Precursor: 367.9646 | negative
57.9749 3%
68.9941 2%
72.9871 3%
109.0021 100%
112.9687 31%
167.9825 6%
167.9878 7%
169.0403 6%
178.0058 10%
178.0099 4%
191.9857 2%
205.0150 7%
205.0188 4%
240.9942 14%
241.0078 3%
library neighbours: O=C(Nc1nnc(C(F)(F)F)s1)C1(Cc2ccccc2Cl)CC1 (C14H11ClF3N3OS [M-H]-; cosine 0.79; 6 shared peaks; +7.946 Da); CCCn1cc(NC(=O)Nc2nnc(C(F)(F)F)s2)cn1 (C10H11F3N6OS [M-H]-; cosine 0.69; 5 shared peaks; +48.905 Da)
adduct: [M-H]-
candidate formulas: C12H8Cl2F3N3OS (+0.4 ppm), C8H8Cl2F3N3O6 (-6.4 ppm), C7H8ClF4N5O2S2 (-6.9 ppm), C15H4Cl2F3N3O (+9.6 ppm); 128 CHNOPSFCl formulas within 10 ppm
formula: C12H8Cl2F3N3OS
smiles: O=C(CCc1cccc(Cl)c1Cl)Nc1nnc(C(F)(F)F)s1
instrument: Bruker timsTOF Pro 2
collision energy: 60 eV
ccs: 174.1
